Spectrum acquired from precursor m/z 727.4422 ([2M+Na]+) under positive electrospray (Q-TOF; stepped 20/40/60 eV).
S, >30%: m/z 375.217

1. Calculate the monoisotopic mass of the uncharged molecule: 352.2263
2. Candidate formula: C21H28N4O
